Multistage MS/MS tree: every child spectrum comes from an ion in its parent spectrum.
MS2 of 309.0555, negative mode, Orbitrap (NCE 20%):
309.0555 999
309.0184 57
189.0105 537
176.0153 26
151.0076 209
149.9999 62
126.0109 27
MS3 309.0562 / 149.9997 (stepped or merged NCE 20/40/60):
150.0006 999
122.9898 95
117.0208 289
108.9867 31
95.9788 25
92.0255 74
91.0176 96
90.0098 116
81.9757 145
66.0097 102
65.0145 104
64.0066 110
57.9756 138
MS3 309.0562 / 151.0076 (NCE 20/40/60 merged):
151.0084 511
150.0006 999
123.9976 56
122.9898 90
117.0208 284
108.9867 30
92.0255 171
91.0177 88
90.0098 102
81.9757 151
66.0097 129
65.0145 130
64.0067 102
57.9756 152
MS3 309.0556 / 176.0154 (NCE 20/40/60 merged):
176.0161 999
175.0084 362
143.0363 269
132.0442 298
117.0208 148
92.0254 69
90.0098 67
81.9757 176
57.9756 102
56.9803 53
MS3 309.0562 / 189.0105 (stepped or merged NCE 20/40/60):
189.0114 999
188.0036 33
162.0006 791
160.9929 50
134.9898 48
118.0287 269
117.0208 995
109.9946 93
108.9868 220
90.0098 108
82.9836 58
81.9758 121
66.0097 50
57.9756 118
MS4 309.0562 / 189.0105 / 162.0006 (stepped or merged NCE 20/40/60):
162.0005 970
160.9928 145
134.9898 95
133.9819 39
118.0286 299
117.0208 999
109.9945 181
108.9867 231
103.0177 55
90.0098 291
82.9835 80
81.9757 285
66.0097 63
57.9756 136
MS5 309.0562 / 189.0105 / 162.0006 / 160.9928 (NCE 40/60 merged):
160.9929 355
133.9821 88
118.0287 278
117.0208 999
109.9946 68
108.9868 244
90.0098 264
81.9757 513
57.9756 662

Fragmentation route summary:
C14H9N6OS-, minus C9H7N2O gives C5H2N4S-
C14H9N6OS-, minus C9H6N2O gives C5H3N4S-
{"adduct": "[M-H]-", "formula": "C14H10N6OS", "smiles": "c1nc(SCc2nnc(-c3ccccc3)o2)c2[nH]cnc2n1"}
